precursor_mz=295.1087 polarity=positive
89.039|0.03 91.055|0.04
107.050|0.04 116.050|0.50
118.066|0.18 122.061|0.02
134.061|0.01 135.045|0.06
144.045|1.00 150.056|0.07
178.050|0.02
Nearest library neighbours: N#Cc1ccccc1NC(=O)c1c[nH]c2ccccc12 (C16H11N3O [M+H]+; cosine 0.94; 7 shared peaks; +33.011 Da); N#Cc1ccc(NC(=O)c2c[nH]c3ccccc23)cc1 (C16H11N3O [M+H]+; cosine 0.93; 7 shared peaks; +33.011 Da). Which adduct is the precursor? [M+H]+. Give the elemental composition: C17H14N2O3. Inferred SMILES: Cc1ccc(C(=O)O)cc1NC(=O)c1ccc2cc[nH]c2c1. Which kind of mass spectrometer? Bruker timsTOF Pro 2. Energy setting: 40 eV. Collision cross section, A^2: 172.2.
